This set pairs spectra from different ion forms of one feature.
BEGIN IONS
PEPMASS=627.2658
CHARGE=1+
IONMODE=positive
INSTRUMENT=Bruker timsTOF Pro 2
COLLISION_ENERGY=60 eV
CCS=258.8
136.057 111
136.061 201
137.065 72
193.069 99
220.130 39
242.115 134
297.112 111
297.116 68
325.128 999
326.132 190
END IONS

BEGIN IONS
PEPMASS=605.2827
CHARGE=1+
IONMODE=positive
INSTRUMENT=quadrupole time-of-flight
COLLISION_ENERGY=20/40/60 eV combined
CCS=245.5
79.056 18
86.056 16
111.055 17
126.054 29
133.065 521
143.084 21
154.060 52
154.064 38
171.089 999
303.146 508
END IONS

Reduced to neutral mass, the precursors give 302.1383 from 627.2658 as [2M+Na]+, 302.1377 from 605.2827 as [2M+H]+.
1. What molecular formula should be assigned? C15H18N4O3
2. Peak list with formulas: from the [2M+H]+ precursor, 303.146 C15H19N4O3+, 171.089 C6H11N4O2+, 154.060 C6H8N3O2+, 133.065 C9H9O+
3. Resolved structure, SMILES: COCCn1cc(C(=O)NC2CCc3c(O)cccc32)nn1
